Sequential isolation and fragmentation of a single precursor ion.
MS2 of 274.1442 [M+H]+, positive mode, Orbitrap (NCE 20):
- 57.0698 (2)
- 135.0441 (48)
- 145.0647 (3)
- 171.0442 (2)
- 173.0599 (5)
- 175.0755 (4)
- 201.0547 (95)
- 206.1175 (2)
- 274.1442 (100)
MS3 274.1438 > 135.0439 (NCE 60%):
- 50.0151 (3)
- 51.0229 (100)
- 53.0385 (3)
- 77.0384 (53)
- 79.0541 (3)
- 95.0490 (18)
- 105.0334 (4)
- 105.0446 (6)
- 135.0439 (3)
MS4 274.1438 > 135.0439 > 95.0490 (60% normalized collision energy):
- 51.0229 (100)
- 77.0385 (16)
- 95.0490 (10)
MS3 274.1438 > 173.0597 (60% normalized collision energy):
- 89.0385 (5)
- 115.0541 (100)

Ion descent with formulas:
C16H20NO3+ -(C8H13NO)-> C8H7O2+ -(C2O)-> C6H7O+
C16H20NO3+ -(C5H11NO)-> C11H9O2+
1. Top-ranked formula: C16H19NO3
2. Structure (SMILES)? CC(C)CNC(=O)C=CC=Cc1ccc2c(c1)OCO2
3. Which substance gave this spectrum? Piperlonguminine
